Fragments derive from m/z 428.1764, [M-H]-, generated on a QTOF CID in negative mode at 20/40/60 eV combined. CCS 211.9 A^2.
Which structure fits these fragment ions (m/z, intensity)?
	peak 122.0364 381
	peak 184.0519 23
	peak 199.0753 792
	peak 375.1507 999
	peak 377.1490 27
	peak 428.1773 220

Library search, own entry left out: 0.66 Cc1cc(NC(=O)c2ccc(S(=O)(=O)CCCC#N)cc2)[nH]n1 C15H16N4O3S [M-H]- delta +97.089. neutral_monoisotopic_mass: 429.1835. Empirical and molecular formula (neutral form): C21H27N5O3S. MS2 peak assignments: 375.1507 C18H23N4O3S-; 122.0364 C5H4N3O-. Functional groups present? amide; nitrile; sulfonamide; benzene ring; pyrazole. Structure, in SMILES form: S(=O)(=O)(c1ccc(C(=O)Nc2cc(C)nn2CCC#N)cc1)N(C)C1CCCCC1.
